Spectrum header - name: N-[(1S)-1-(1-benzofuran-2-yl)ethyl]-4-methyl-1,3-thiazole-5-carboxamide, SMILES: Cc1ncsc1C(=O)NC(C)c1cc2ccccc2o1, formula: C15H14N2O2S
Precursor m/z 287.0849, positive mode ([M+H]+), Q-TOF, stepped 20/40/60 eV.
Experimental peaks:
<peaks>
91.055 | 0.07 [C7H7+]
100.022 | 0.42 [C4H6NS+]
115.055 | 0.14 [C9H7+]
117.071 | 0.12 [C9H9+]
126.002 | 0.09 [C5H4NOS+]
143.028 | 1.00 [C5H7N2OS+]
145.066 | 0.21 [C10H9O+]
287.085 | 0.55 [C15H15N2O2S+]
</peaks>
CCS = 173.8
